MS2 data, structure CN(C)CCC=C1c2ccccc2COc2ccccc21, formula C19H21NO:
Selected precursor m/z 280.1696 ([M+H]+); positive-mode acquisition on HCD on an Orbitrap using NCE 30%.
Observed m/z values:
strong (>30%): 58.0650 [C3H8N+] 107.0490 [C7H7O+] 235.1124 [C17H15O+] 280.1707 [C19H22NO+]
medium (5-30%): 84.0806 [C5H10N+] 91.0541 [C7H7+] 117.0698 [C9H9+] 129.0696 [C10H9+] 141.0699 [C11H9+] 195.0802 [C14H11O+] 217.1018 [C17H13+] 220.0881 [C16H12O+]
